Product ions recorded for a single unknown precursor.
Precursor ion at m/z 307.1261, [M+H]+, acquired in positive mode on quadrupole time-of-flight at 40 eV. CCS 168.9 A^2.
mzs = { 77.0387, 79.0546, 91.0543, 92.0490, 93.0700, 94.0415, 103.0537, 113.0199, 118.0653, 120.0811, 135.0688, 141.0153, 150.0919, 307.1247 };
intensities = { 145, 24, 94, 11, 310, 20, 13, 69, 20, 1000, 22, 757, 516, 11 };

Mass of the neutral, [M+H]+ basis: 307.1261 - 1.0073 = 306.1188 Da
Considering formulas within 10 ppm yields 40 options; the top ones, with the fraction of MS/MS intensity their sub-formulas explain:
C11H14N8O3 -0.2 ppm, 100%
C9H16F2N8S +0.5 ppm, 100%
C16H16F2N2O2 +2.7 ppm, 100%
Coverage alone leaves C16H16F2N2O2 and C11H14N8O3 tied. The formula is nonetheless C16H16F2N2O2 (+2.7 ppm, RDBE 9).
Reading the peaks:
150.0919 C9H12NO+, loss of C7H5F2NO
141.0153 C7H3F2O+, loss of C9H14N2O
120.0811 C8H10N+, loss of C8H7F2NO2
113.0199 C6H3F2+, loss of C10H14N2O2
91.0543 C7H7+, loss of C9H10F2N2O2
77.0387 C6H5+, loss of C10H12F2N2O2; phenyl
Structural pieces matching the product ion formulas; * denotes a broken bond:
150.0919 *Cc1ncc(C)c(OC)c1C
141.0153 *C(=O)c1ccc(F)cc1F
120.0811 *Cc1ncc(C)c(*)c1C
113.0199 *c1ccc(F)cc1F
The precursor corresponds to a C16H16F2N2O2 species with structure COc1c(C)cnc(CNC(=O)c2ccc(F)cc2F)c1C.
